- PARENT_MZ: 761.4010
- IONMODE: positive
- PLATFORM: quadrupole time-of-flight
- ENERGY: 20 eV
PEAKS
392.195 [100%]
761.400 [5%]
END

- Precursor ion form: [2M+Na]+
- Formula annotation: C21H27N3O3
- Which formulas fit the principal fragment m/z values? 392.195 C21H27N3NaO3+
